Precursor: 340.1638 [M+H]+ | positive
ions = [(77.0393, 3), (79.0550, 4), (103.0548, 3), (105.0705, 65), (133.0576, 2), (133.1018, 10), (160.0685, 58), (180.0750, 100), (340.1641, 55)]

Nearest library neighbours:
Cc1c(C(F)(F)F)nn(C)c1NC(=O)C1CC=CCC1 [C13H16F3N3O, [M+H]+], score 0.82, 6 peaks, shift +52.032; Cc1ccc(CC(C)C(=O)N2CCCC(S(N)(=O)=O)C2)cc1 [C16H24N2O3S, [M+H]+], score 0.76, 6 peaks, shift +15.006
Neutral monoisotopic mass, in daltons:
339.1558
Formula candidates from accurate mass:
C19H24ClF2N (0.0 ppm), C12H26N3O6P (+1.8 ppm), C17H20F3N3O (+2.0 ppm), C12H23F2N5O2S (+7.3 ppm), C9H22ClN9O3 (+9.2 ppm); 42 CHNOPSFCl formulas within 10 ppm
From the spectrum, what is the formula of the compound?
C17H20F3N3O
Label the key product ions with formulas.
180.0750 C6H9F3N3+; 160.0685 C6H8F2N3+
Identify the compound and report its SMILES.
C(C)(Cc1ccc(C)cc1)C(=O)Nc1c(C)c(C(F)(F)F)nn1C
Which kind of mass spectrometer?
Bruker timsTOF Pro 2
Energy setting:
stepped 20/40/60 eV
Collision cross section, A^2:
175.7
